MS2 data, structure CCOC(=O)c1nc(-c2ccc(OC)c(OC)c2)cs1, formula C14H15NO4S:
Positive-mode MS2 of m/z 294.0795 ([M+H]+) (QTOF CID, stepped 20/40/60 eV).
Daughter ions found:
BIG PEAKS [30-100%]: m/z 146.0069; 162.0018; 174.0016; 189.0251; 205.0196; 220.0433; 248.0383; 294.0802
MID-SIZE PEAKS [5-30%]: m/z 91.0550; 134.0069; 147.0449; 162.0685; 173.0354; 176.0166; 189.9965; 266.0486
CCS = 168.1
